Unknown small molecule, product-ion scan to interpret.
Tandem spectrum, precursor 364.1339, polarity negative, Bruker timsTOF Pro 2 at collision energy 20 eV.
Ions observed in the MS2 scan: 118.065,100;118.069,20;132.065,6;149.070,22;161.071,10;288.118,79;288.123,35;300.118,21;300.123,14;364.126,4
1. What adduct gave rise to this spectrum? [M+HCOO]-
2. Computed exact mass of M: 319.1354
3. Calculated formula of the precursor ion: C17H22N3O4S-
4. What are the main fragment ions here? 161.071 C9H9N2O-, 149.070 C8H9N2O-, 118.065 C8H8N-
5. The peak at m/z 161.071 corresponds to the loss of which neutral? C8H13NO3S
6. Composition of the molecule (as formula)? C16H21N3O2S
7. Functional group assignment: alcohol; urea; benzene ring; thiazole
8. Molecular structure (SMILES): c1(CCNC(=O)NC(CO)c2ccccc2)sc(C)nc1C
